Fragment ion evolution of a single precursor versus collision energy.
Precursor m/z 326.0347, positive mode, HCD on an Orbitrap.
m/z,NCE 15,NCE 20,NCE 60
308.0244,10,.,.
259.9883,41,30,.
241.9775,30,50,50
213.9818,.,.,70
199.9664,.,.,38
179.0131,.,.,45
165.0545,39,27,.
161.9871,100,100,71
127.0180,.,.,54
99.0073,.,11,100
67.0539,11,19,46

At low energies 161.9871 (C6H6Cl2N+) dominates the spectrum; 99.0073 (C4H3O3+) does so at high energies.
Adduct	[M+H]+
Fragments	259.9883 C10H8Cl2NO3+, 241.9775 C10H6Cl2NO2+, 213.9818 C9H6Cl2NO+, 199.9664 C8H4Cl2NO+, 165.0545 C9H9O3+, 161.9871 C6H6Cl2N+, 127.0180 C9H3O+, 99.0073 C4H3O3+
Formula	C15H13Cl2NO3
Smiles	C1C2C=CC1C(C(=O)Nc1ccc(Cl)c(Cl)c1)C2C(=O)O
